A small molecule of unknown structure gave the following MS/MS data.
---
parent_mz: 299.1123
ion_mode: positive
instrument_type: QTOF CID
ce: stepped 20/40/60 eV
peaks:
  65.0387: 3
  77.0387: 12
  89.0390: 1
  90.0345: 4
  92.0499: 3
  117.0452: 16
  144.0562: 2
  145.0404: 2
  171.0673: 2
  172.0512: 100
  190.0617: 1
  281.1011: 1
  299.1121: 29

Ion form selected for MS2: [M+H]+
Which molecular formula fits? C13H13F3N4O
Top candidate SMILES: CCC(NC(=O)c1ncn(-c2ccccc2)n1)C(F)(F)F
